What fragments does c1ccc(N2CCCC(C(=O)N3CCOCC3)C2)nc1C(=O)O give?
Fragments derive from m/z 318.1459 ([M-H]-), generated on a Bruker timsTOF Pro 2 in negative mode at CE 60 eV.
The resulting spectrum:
dominant (30-100%): 93.0460 99.0453 133.0768
intermediate (5-30%): 86.0607 91.0316 119.0613 124.0780 131.0618 185.0724
minor (0-5%): 82.0301 83.0498 107.0501 117.0449 147.0917 159.0562 161.1099
